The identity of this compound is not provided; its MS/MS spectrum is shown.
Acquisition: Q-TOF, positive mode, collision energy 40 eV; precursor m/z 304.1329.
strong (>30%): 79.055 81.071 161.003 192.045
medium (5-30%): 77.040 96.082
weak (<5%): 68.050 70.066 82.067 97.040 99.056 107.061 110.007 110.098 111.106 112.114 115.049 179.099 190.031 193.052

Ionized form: [M+H]+. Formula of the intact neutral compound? C12H21N3O4S. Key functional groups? methoxy; aniline nitrogen; sulfonamide. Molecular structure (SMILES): COC1CCC(N(C)S(=O)(=O)c2c(N)noc2C)CC1.
